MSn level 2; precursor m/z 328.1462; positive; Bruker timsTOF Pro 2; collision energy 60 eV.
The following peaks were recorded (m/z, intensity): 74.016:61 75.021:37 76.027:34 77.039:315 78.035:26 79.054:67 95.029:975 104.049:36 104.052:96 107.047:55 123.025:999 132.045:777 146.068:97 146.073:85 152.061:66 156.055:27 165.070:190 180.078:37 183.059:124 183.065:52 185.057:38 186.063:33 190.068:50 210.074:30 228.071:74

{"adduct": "[M+H]+", "formula": "C18H18FN3O2", "groups": "amide; urea; benzene ring; aryl fluoride", "smiles": "O=C(NCc1cccc(NC(=O)c2cccc(F)c2)c1)NC1CC1"}
